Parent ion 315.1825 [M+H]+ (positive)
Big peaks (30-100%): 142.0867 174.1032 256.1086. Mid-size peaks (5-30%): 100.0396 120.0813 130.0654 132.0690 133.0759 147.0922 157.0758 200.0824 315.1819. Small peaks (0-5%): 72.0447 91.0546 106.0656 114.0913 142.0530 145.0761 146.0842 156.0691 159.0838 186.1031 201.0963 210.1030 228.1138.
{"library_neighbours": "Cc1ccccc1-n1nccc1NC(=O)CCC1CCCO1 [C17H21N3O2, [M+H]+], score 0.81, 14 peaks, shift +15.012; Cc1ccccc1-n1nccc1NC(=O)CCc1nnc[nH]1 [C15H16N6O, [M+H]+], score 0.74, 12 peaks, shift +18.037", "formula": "C17H22N4O2", "smiles": "CCCNC(=O)CCC(=O)Nc1ccnn1-c1ccccc1C", "name": "N'-[1-(2-methylphenyl)-1H-pyrazol-5-yl]-N-propylbutanediamide", "instrument": "Bruker timsTOF Pro 2", "collision_energy": "20/40/60 eV combined", "ccs": "173.1"}
